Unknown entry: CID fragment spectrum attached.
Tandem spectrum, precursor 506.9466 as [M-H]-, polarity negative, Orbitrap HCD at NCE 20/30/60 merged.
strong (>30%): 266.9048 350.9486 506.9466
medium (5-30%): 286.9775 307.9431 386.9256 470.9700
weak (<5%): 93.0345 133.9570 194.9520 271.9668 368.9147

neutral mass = 507.9551
fragments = 470.9700 C22H10Cl3N2O4-; 386.9256 C15H7Cl4N2O2-; 266.9048 C8H3Cl4N2-; 133.9570 C4H2Cl2N-; 93.0345 C6H5O-
neutral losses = ClH (hydrogen chloride) to 470.9700
formula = C22H12Cl4N2O4
groups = ketone; phenol; benzene ring; aryl chloride
smiles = O=C(c1ccccc1O)c1[nH]c(Cl)c(Cl)c1-n1c(C(=O)c2ccccc2O)cc(Cl)c1Cl
name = Marinopyrrole A
